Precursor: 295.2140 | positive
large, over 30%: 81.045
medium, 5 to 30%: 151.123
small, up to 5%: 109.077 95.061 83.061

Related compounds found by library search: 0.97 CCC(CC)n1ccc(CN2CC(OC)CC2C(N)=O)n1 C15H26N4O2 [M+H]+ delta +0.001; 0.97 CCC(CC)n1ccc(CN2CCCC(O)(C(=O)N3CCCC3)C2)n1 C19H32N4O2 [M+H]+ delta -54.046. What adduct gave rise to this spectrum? [M+H]+. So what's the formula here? C15H26N4O2. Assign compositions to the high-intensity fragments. 151.123 C9H15N2+; 109.077 C6H9N2+; 81.045 C4H5N2+. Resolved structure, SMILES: NC(=O)C1C(C)OCCN1Cc1ccn(C(CC)CC)n1. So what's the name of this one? (2R,3S)-2-methyl-4-{[1-(pentan-3-yl)-1H-pyrazol-3-yl]methyl}morpholine-3-carboxamide. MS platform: Bruker timsTOF Pro 2. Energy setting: 40 eV. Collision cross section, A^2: 169.3.
